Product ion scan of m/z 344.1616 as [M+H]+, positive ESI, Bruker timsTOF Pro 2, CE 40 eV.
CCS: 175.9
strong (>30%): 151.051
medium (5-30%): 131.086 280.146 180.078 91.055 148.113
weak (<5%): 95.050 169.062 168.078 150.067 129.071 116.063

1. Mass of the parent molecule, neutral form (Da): 343.1532
2. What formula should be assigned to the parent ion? C18H22N3O4+
3. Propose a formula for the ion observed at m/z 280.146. C17H18N3O+
4. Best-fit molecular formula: C18H21N3O4
5. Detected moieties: carboxylic acid, amide, benzene ring
6. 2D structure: CCC(CNC(=O)c1c(C)c(C)n[nH]c1=O)(C(=O)O)c1ccccc1
7. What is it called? 2-{[(5,6-dimethyl-3-oxo-2,3-dihydropyridazin-4-yl)formamido]methyl}-2-phenylbutanoic acid
